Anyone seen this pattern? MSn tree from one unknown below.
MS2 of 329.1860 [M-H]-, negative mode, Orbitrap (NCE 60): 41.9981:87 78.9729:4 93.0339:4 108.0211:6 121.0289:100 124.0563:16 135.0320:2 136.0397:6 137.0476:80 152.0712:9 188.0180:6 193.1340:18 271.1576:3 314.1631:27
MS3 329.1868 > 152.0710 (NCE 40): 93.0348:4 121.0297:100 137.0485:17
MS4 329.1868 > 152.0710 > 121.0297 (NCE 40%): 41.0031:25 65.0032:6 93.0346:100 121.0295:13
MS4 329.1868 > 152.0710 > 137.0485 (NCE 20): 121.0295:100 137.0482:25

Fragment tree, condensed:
C19H25N2O3- -(C11H15NO)-> C8H10NO2- -(CH5N)-> C7H5O2-
C19H25N2O3- -(C11H15NO)-> C8H10NO2- -(CH3)-> C7H7NO2-
1. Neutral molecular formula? C19H26N2O3
2. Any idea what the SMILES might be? C1C2CC3CC(C2)CC1(NC(=O)NCc1ccc(OC)c(O)c1)C3
